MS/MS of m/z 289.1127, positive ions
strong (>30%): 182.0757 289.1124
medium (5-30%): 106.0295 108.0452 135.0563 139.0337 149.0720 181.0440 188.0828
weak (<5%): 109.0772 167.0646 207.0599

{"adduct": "[M+H]+", "candidate_formulas": "C9H19F2N2O4P (+1.3 ppm), C14H16N4OS (+3.3 ppm), C11H20N4OS2 (-8.4 ppm); 35 CHNOPSFCl formulas within 10 ppm", "formula": "C14H16N4OS", "fragments": "182.0757 C8H12N3S+; 181.0440 C8H9N2OS+; 135.0563 C7H7N2O+", "smiles": "C1(c2cnn(C)c2)CSCCN1C(=O)c1cccnc1", "instrument": "Bruker timsTOF Pro 2", "collision_energy": "20 eV"}
